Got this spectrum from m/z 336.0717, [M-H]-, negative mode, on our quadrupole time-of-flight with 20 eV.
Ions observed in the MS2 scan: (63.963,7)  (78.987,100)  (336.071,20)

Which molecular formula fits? C16H16FNO4S
Loss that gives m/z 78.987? C15H12FNO2
SMILES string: CS(=O)(=O)Cc1ccc(C(=O)NC2CCc3c(F)cccc32)o1
